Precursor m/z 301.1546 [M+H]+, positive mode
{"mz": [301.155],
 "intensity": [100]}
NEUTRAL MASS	300.1474
FORMULA	C17H20N2O3
SMILES	COc1ccc2nccc(C(=O)NCC3CCOCC3)c2c1
INSTRUMENT	Orbitrap ID-X
COLLISION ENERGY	15% (normalized)
